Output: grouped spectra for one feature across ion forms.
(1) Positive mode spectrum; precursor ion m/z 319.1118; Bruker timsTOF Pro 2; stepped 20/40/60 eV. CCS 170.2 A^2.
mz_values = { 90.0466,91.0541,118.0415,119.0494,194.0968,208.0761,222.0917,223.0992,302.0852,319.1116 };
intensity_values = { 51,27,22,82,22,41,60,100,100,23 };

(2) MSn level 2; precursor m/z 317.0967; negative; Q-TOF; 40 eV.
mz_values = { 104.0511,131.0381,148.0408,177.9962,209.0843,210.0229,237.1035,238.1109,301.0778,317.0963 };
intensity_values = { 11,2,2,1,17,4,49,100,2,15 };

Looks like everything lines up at 318.1045 from 319.1118 as [M+H]+; 318.1040 from 317.0967 as [M-H]- neutral.
Formula	C16H18N2O3S
Fragments	from the [M+H]+ precursor, 302.0852 C16H16NO3S+; 223.0992 C15H13NO+; 222.0917 C15H12NO+; 119.0494 C8H7O+; 90.0466 C7H6+
Smiles	Cc1ccc(NC(=O)c2cccc(CN)c2)cc1S(C)(=O)=O
